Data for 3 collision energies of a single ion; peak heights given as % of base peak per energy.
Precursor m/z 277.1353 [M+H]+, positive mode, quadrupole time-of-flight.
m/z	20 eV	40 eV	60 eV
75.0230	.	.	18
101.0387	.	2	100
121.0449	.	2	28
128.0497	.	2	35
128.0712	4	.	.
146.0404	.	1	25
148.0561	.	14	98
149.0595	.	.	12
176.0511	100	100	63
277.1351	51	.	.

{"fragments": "176.0511 C10H7FNO+; 148.0561 C9H7FN+; 146.0404 C9H5FN+; 128.0497 C9H6N+", "formula": "C15H17FN2O2", "smiles": "CCOC1CN(C(=O)c2cn(C)c3ccc(F)cc23)C1"}
